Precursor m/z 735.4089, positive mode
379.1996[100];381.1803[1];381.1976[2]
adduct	[2M+Na]+
formula	C21H28N2O3
fragments	379.1996 C21H28N2NaO3+
instrument	Bruker timsTOF Pro 2
collision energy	stepped 20/40/60 eV
ccs	269.9
